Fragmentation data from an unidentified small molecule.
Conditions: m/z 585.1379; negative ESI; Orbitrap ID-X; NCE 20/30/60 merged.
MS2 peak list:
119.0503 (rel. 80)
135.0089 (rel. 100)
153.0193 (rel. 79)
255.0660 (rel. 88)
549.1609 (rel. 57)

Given [M+Cl]-, one obtains M = 585.1379 - 34.9694 = 550.1685 Da.
Q: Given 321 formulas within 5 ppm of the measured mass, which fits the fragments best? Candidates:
C20H23FN10O8 +0.1 ppm, 100%
C24H32F2O10S +0.1 ppm, 100%
C26H30O13 -0.3 ppm, 100%
C22H26F4N4O8 -0.3 ppm, 100%
Result: C26H30O13 (-0.3 ppm, RDBE 12). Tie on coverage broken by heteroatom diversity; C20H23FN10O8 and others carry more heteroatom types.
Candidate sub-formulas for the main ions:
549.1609 C26H29O13-, loss of hydrogen chloride (ClH)
255.0660 C15H11O4-, loss of C11H19ClO9
153.0193 C7H5O4-, loss of C19H25ClO9
135.0089 C7H3O3-, loss of C19H27ClO10
119.0503 C8H7O-, loss of C18H23ClO12
Substructure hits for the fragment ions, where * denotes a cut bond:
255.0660 *Oc1ccc(C=CC(=O)c2ccc(O)cc2O)cc1
135.0089 *C(=O)c1ccc(O)cc1O
119.0503 *C=Cc1ccc(O*)cc1
The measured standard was Isoliquiritin apioside (C26H30O13), SMILES O=C(C=Cc1ccc(OC2OC(CO)C(O)C(O)C2OC2OCC(O)(CO)C2O)cc1)c1ccc(O)cc1O.
Which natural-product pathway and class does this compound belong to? Shikimates and Phenylpropanoids; Flavonoids
Organisms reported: Glycyrrhiza uralensis, Glycyrrhiza inflata, Glycyrrhiza glabra, Glycyrrhiza aspera
